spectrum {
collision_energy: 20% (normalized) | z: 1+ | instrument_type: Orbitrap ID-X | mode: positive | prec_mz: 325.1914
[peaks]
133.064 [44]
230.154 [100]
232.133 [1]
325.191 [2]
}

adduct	[M+H]+
neutral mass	324.1838
formula	C20H24N2O2
fragments	230.154 C15H20NO+, 133.064 C9H9O+
smiles	Cc1ccc(C)c(C(=O)N2CCCC(COc3ccncc3)C2)c1
